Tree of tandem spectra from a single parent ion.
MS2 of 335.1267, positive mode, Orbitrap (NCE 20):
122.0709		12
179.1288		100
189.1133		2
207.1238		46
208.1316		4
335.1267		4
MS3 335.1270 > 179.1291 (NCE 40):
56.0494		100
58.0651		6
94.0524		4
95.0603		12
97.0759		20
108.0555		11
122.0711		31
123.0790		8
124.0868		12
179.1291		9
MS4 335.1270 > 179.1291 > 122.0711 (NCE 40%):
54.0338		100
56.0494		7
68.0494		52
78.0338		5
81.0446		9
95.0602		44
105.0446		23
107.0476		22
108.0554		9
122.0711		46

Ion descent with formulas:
C16H20ClN4O2+ -(C7H5ClO2)-> C9H15N4+ -(C3H7N)-> C6H8N3+
{"adduct": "[M+H]+", "formula": "C16H19ClN4O2", "smiles": "Cc1c(C=NNC(=O)C(C)(C)Oc2ccc(Cl)cc2)cnn1C"}
